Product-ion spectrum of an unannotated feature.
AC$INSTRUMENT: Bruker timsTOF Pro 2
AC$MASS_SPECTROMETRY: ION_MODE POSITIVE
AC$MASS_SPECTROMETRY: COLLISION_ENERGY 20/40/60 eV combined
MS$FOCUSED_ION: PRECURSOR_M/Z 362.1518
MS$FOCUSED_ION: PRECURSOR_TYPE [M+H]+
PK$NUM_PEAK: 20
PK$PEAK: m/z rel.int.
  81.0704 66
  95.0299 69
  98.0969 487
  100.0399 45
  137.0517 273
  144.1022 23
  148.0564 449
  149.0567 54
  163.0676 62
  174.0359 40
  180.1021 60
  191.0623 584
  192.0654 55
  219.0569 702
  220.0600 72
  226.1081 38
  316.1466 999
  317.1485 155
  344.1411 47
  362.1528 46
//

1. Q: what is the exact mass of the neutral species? 361.1438
2. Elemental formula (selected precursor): C18H21FN3O4+
3. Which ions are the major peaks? 316.1466 C17H19FN3O2+; 219.0569 C11H8FN2O2+; 191.0623 C10H8FN2O+
4. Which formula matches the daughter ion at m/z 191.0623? C10H8FN2O+
5. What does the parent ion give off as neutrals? CH2O2 (formic acid (or H2O + CO)) to 316.1466
6. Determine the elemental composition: C18H20FN3O4
7. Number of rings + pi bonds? 10
8. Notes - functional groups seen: carboxylic acid; amide; benzene ring; aryl fluoride
9. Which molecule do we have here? 1-{3-[3-(4-fluorophenyl)-1,2,4-oxadiazol-5-yl]propanamido}cyclohexane-1-carboxylic acid
10. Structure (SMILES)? OC(=O)C1(NC(=O)CCc2nc(-c3ccc(F)cc3)no2)CCCCC1
